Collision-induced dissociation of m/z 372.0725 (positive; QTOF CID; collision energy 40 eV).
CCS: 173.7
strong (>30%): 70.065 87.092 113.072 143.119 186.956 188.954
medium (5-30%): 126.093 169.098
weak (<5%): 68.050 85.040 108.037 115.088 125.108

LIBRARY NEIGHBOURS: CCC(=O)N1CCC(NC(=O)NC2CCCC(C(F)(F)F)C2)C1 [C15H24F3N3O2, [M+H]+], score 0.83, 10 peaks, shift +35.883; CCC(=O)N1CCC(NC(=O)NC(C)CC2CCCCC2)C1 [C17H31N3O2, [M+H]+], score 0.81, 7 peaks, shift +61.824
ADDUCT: [M+H]+
FORMULA: C15H19BrFN3O2
PRECURSOR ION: C15H20BrFN3O2+
NAME: 1-[(4-bromo-3-fluorophenyl)methyl]-3-(1-propanoylpyrrolidin-3-yl)urea
SMILES: CCC(=O)N1CCC(NC(=O)NCc2ccc(Br)c(F)c2)C1
